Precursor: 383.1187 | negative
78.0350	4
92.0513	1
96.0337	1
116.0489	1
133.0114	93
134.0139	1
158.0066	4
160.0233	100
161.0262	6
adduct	[M+HCOO]-
formula	C18H18N4OS
fragments	160.0233 C9H6NS-, 158.0066 C9H4NS-, 78.0350 C5H4N-
smiles	CC(NC(=O)NCc1ccncc1)c1nc(-c2ccccc2)cs1
instrument	Bruker timsTOF Pro 2
collision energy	60 eV
ccs	199.7
